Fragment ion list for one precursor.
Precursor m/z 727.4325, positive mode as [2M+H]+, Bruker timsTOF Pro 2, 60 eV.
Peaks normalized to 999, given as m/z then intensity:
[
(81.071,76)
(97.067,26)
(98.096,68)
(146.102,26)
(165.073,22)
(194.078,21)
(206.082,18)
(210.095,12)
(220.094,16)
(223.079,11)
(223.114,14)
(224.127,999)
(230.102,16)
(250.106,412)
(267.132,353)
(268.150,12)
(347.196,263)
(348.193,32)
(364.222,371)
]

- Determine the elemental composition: C17H28F3N3O2
- So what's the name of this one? N-[3-(aminomethyl)cyclopentyl]-5-(trifluoromethyl)-9-oxa-2-azaspiro[5.5]undecane-2-carboxamide
- Any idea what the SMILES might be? FC(F)(F)C1CCN(C(=O)NC2CCC(CN)C2)CC12CCOCC2
